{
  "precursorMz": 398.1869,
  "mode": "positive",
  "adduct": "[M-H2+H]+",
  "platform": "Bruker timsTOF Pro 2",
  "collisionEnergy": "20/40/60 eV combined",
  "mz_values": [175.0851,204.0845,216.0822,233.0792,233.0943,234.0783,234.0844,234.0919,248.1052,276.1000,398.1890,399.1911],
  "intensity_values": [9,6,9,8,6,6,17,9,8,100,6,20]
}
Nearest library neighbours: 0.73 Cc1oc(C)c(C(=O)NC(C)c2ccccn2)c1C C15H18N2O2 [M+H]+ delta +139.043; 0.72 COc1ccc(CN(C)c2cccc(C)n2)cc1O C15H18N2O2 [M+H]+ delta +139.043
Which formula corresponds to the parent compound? C25H25N3O2
What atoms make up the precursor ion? C25H24N3O2+
SMILES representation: COc1ccc(-c2[nH]c3ccccc3c2CCC(=O)N(C)Cc2cccnc2)cc1
